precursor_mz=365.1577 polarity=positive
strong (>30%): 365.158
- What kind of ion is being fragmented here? [M+Na]+
- neutral_monoisotopic_mass: 342.1692
- Which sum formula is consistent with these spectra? C18H22N4O3
- Parent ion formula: C18H22N4NaO3+
- Rings/DBs: 10
- Which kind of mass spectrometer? Orbitrap ID-X
- CE: NCE 20
